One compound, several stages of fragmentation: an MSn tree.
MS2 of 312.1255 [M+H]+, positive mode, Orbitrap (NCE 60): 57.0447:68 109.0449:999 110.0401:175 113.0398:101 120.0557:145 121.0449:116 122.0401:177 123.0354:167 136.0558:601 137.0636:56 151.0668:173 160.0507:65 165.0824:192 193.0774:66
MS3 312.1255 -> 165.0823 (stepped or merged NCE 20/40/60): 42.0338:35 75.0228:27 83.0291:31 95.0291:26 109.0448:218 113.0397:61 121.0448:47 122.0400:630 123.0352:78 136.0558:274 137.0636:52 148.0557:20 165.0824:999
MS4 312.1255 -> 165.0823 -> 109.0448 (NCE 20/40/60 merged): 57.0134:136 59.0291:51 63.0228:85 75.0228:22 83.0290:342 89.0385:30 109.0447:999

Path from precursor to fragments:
C16H15FN5O+ -(C7H5N3O)-> C9H10FN2+ -(C2H4N2)-> C7H6F+
Assigned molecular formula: C16H14FN5O
Elucidated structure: N(NC(=O)Cn1nc2ccccc2n1)=C(C)c1ccc(F)cc1
